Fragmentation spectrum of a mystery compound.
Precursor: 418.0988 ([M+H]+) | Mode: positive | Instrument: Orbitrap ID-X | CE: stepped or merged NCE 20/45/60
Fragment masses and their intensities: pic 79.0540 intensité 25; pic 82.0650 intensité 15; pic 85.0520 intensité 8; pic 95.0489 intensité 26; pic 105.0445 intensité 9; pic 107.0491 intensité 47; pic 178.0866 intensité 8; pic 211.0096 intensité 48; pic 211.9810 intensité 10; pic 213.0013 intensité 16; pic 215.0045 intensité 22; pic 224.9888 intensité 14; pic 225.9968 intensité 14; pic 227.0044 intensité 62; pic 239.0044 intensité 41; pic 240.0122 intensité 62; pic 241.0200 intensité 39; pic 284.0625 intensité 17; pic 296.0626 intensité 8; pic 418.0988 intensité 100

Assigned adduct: [M+H]+. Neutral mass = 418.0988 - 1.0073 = 417.0915 Da.
Against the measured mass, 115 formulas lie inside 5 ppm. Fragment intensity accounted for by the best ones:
C20H20ClN3O3S +0.3 ppm, 100%
C12H16ClN9O6 +0.8 ppm, 100%
C17H15N5O8 -1.3 ppm, 100%
Coverage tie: C20H20ClN3O3S and C17H15N5O8. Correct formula C20H20ClN3O3S, mass error +0.3 ppm, RDBE 12.
Given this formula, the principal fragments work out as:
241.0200 C10H10ClN2OS+, loss of C10H11NO2
239.0044 C10H8ClN2OS+, loss of C10H13NO2
227.0044 C9H8ClN2OS+, loss of C11H13NO2
211.0096 C9H8ClN2S+, loss of C11H13NO3
107.0491 C7H7O+, loss of C13H14ClN3O2S
Pieces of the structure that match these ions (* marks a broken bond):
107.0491 *COc1ccccc1
Best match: Clc1ccc(OC)c2nc(N3CCN(C(=O)COc4ccccc4)CC3)sc12 [C20H20ClN3O3S]
